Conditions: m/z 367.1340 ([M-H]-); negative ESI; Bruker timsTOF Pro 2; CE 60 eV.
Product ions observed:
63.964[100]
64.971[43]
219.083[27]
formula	C17H24N2O5S
groups	carboxylic acid; tertiary amine; sulfonamide; benzene ring; piperidine; morpholine
smiles	Cc1cc(C)c(S(=O)(=O)N2CCC3OCCN(C)C3C2)cc1C(=O)O
